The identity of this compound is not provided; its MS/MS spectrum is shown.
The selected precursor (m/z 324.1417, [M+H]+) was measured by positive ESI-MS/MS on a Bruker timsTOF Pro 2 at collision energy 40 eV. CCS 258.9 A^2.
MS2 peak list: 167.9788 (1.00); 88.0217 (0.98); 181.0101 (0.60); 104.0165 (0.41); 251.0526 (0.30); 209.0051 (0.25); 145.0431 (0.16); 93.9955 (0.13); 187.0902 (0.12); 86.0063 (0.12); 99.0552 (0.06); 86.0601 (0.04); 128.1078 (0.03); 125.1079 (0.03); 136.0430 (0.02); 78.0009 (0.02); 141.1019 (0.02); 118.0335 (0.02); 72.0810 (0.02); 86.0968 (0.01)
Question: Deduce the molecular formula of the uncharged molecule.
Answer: C12H25N3O3S2
Question: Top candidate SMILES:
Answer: CC(C)N(C)C(=O)C1CSCN1S(=O)(=O)N(C)C(C)C
